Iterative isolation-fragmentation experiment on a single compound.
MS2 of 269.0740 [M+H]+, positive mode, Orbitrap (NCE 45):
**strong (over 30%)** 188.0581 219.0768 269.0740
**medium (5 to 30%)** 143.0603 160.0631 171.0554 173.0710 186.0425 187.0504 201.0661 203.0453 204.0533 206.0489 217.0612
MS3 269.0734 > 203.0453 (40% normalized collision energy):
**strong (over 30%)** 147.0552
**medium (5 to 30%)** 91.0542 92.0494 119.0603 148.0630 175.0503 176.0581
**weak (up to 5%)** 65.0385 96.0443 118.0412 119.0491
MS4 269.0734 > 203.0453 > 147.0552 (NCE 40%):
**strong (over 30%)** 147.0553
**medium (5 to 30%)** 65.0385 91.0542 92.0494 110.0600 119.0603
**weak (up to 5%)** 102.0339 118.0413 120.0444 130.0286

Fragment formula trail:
C12H11F2N2O3+ -(C2H4F2)-> C10H7N2O3+ -(C2O2)-> C8H7N2O+
{"formula": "C12H10F2N2O3", "smiles": "COc1cc(-c2ccc(=O)[nH]n2)ccc1OC(F)F", "name": "zardaverine"}
